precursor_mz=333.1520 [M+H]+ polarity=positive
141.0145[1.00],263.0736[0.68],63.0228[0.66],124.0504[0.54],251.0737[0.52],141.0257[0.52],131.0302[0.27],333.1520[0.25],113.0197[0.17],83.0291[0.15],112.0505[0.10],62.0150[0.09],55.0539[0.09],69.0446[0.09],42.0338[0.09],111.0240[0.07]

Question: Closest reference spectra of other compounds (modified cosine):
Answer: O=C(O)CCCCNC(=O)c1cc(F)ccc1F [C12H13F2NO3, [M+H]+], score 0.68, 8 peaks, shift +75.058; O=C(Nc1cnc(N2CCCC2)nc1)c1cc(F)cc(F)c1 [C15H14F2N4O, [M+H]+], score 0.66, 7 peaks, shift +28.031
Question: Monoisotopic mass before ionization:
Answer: 332.1449
Question: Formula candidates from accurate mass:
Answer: C10H26FN4O3PS (0.0 ppm), C17H18F2N4O (-0.4 ppm), C10H24N2O10 (+4.9 ppm); 28 CHNOPSFCl formulas within 5 ppm
Question: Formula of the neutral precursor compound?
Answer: C17H18F2N4O
Question: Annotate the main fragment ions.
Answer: 263.0736 C12H9F2N4O+; 251.0737 C11H9F2N4O+; 141.0145 C7H3F2O+; 124.0504 C5H6N3O+; 113.0197 C6H3F2+; 55.0539 C4H7+; 42.0338 C2H4N+
Question: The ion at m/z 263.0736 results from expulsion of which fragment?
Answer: C5H10
Question: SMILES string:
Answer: O=C(Nc1cnc(N2CCCCCC2)nc1)c1cc(F)ccc1F
Question: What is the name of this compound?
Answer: N-[2-(AZEPAN-1-YL)PYRIMIDIN-5-YL]-2,5-DIFLUOROBENZAMIDE
Question: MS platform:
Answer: Orbitrap ID-X, MSn scans merged into one pseudo-MS2
Question: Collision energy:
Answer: NCE 20/40/45/60 merged
